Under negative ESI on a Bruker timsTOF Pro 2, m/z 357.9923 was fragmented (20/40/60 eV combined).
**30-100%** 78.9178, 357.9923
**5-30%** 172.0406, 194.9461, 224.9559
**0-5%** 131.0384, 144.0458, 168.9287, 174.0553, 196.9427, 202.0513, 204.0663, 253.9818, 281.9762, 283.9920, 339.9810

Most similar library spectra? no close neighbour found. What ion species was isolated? [M-H]-. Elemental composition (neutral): C13H14BrNO6. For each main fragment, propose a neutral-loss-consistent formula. 281.9762 C11H9BrNO3-, 253.9818 C10H9BrNO2-, 204.0663 C11H10NO3-, 194.9461 C8H4BrO-, 174.0553 C10H8NO2-, 172.0406 C10H6NO2-, 78.9178 Br-. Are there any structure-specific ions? 78.9178 = bromide. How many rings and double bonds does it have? 7. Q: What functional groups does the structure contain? carboxylic acid; amide; methoxy; benzene ring; aryl bromide. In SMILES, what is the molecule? COCCN(CC(=O)O)C(=O)c1cc(Br)c2c(c1)OCO2.
